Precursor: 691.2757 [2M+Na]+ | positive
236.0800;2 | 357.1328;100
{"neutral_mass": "334.1430", "formula": "C19H18N4O2", "fragments": "357.1328 C19H18N4NaO2+", "rdbe": "13", "smiles": "O=C(NC(Cc1ccccc1)C(=O)Nc1ccccc1)c1cc[nH]n1", "instrument": "Bruker timsTOF Pro 2", "collision_energy": "20/40/60 eV combined", "ccs": "265.1"}
